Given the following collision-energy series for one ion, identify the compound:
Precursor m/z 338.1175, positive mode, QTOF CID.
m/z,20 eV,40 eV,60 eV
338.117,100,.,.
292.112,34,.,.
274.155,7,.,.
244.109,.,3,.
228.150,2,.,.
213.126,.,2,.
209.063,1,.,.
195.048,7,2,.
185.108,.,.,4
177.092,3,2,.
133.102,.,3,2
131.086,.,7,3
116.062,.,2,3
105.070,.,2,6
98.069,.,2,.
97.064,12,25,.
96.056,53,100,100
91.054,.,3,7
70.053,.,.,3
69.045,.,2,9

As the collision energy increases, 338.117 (C15H20N3O4S+) gives way to 96.056 (C4H6N3+) as the dominant ion.
Question: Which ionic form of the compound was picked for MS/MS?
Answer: [M+H]+
Question: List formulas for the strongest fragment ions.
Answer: 292.112 C14H18N3O2S+, 96.056 C4H6N3+
Question: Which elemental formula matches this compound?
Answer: C15H19N3O4S
Question: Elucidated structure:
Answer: Cc1cc(C)c(S(=O)(=O)Nc2cnn(C)c2)c(C)c1CC(=O)O
